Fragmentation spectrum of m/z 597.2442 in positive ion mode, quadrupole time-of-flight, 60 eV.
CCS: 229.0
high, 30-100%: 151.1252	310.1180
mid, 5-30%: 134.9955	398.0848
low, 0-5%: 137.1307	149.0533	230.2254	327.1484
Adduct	[2M+Na]+
Neutral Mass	287.1270
Formula	C15H17N3O3
Precursor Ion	C30H34N6NaO6+
Name	3-[1-(3-methyl-1,2-oxazol-5-yl)-N-(3-methylphenyl)formamido]propanamide
Smiles	Cc1cccc(N(CCC(N)=O)C(=O)c2cc(C)no2)c1
